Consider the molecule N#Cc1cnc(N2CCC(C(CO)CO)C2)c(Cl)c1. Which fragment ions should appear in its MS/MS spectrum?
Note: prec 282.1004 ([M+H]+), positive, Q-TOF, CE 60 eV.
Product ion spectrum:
77.038 [72]  103.031 [92]
109.979 [35]  136.991 [100]
